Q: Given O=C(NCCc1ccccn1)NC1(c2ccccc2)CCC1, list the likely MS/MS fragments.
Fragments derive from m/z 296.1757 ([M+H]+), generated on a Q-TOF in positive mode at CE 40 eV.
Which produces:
<peaks>
1) m/z: 106.0656; Int: 100 C7H8N+
2) m/z: 131.0862; Int: 31 C10H11+
3) m/z: 149.0718; Int: 28 C8H9N2O+
4) m/z: 103.0546; Int: 22 C8H7+
5) m/z: 91.0545; Int: 21 C7H7+
6) m/z: 123.0923; Int: 16 C7H11N2+
7) m/z: 94.0655; Int: 12 C6H8N+
8) m/z: 129.0706; Int: 5 C10H9+
9) m/z: 116.0625; Int: 4 C9H8+
10) m/z: 78.0341; Int: 4 C5H4N+
</peaks>
Ion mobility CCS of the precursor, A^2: 170.1
